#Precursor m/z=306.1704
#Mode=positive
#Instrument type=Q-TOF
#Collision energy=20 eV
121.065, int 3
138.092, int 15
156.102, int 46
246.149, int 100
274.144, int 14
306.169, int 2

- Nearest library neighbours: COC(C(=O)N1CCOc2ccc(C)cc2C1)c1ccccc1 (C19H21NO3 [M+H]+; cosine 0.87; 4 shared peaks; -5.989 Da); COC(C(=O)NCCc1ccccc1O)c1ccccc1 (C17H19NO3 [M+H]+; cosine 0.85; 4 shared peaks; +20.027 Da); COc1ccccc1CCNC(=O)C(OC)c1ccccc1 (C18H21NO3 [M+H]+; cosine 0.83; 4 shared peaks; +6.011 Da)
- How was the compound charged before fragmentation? [M+H]+
- Which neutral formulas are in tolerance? C17H23NO4 (+1.4 ppm), C10H20F5N5 (-2.5 ppm), C12H24ClN5O2 (+4.2 ppm); 18 CHNOPSFCl formulas within 10 ppm
- Which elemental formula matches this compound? C17H23NO4
- Determine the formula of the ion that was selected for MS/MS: C17H24NO4+
- SMILES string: COC(C(=O)N1CCCCC1CCC(=O)O)c1ccccc1
